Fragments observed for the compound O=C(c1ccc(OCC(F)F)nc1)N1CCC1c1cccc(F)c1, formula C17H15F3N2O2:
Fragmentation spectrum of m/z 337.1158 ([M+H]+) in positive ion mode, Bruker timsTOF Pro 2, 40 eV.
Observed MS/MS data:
5–30 %: 90.034 [C6H4N+] 106.030 122.024 [C6H4NO2+] 124.040 [C6H6NO2+] 133.040 150.043 [C7H6N2O2+] 151.051 [C7H7N2O2+] 158.042 [C7H6F2NO+] 188.052 [C8H8F2NO2+] 195.057 [C9H8FN2O2+] | > 30 %: 186.037 [C8H6F2NO2+] 215.063 [C9H9F2N2O2+]
